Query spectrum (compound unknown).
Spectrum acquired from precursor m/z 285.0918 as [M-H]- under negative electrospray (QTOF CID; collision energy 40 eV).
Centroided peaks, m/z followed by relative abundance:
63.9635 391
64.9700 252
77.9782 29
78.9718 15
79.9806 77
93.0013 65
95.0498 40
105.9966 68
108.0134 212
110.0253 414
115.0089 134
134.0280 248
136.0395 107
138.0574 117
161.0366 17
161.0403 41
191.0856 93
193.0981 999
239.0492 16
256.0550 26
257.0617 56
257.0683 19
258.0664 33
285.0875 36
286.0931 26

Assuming [M-H]-, subtracting the adduct gives 285.0918 + 1.0073 = 286.0991 Da for the neutral.
Formula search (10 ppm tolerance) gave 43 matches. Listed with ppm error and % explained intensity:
C12H18N2O4S +1.2 ppm, 98%
C11H16FN4O2P -1.4 ppm, 78%
C9H19FN2O5S -2.8 ppm, 95%
C7H19ClN6O2S +4.2 ppm, 83%
C10H15FN6OS -7.5 ppm, 76%
Highest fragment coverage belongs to C12H18N2O4S, which deviates by +1.2 ppm and has RDBE 5.
Main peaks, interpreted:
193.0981 C10H13N2O2-, loss of C2H4O2S
138.0574 C7H8NO2-, loss of C5H9NO2S
134.0280 C4H8NO2S-, loss of C8H9NO2
110.0253 C5H4NO2-, loss of C7H13NO2S
108.0134 C2H6NO2S-, loss of C10H11NO2
64.9700 HO2S-, loss of C12H16N2O2
63.9635 O2S-, loss of C12H17N2O2
Fragment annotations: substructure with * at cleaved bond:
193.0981 *NC1CCN(C(=O)c2ccoc2)CC1
110.0253 *N(*)C(=O)c1ccoc1
108.0134 *NS(=O)(=O)CC
Note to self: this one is CCS(=O)(=O)NC1CCN(C(=O)c2ccoc2)CC1, C12H18N2O4S.
